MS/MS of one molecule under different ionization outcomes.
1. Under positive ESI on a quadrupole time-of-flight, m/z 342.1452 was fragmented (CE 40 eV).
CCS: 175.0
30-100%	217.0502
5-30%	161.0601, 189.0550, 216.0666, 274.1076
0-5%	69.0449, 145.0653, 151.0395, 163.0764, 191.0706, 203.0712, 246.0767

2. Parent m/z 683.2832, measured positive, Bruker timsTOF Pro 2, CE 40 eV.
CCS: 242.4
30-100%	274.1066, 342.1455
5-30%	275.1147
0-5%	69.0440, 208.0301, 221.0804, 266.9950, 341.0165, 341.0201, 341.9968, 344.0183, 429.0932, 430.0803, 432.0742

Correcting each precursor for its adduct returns 341.1379 from 342.1452 as [M+H]+; 341.1380 from 683.2832 as [2M+H]+.
Formula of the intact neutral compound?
C18H19N3O4
Note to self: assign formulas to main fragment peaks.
from the [2M+H]+ precursor, 342.1455 C18H20N3O4+; 274.1066 C15H16NO4+; 69.0440 C3H5N2+
Suggested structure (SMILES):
COc1ccc2c(CC(=O)NCCCn3ccnc3)cc(=O)oc2c1
Give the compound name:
N-[3-(1H-imidazol-1-yl)propyl]-2-(7-methoxy-2-oxo-2H-chromen-4-yl)acetamide
